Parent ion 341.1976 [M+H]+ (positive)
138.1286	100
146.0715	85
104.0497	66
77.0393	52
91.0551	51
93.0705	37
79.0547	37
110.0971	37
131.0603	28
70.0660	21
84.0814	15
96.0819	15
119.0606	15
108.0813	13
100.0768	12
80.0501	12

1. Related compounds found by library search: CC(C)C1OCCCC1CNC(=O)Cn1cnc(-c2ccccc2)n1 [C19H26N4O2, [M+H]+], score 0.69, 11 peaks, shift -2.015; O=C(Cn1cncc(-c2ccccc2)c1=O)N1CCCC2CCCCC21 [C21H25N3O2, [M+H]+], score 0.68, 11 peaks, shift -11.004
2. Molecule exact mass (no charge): 340.1899
3. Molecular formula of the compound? C19H24N4O2
4. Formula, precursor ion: C19H25N4O2+
5. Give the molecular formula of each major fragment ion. 146.0715 C8H8N3+; 138.1286 C9H16N+; 104.0497 C7H6N+
6. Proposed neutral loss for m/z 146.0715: C11H17NO2
7. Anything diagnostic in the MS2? 77.0393 = phenyl, 70.0660 = pyrrolinium (proline/pyrrolidine immonium)
8. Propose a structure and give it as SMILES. C1CCC(O)C1C1CCCN1C(=O)Cn1cnc(-c2ccccc2)n1
9. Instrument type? Bruker timsTOF Pro 2
10. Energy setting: 60 eV
11. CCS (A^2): 187.4
